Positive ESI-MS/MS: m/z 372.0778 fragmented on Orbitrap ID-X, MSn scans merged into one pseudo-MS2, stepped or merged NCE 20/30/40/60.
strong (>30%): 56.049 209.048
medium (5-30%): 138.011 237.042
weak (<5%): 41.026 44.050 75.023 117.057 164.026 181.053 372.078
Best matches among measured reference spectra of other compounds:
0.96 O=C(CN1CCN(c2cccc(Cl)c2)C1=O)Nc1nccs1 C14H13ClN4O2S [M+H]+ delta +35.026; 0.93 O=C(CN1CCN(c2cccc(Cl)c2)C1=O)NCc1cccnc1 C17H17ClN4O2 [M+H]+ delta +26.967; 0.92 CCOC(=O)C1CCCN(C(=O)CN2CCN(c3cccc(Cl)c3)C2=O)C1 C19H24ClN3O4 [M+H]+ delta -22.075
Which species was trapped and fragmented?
[M+H]+
Possible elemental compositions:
C15H18ClN3O4S (-0.4 ppm), C12H12F2N7O3P (-0.6 ppm), C13H20ClFNO6P (+1.2 ppm), C10H21ClF3N3O2S2 (-2.9 ppm); 74 CHNOPSFCl formulas within 5 ppm
What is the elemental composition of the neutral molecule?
C15H18ClN3O4S
What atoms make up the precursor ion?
C15H19ClN3O4S+
Candidate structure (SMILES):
O=C(CN1CCN(c2cccc(Cl)c2)C1=O)NC1CCS(=O)(=O)C1
